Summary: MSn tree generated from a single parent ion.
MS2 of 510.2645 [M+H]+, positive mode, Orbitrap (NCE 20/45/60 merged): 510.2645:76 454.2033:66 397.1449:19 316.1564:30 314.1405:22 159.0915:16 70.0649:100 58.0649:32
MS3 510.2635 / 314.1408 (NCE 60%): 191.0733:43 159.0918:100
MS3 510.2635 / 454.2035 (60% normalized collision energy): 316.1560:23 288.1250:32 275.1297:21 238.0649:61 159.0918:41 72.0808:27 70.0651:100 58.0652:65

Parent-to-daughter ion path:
C26H36N7O2S+, minus C7H20N2O2S gives C19H16N5+
C26H36N7O2S+, minus C4H8 gives C22H28N7O2S+
Formula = C26H35N7O2S
Class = Diazinanes / Piperazines
Smiles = Cc1cnc(Nc2ccc(N3CCN(C)CC3)cc2)nc1Nc1cccc(S(=O)(=O)NC(C)(C)C)c1
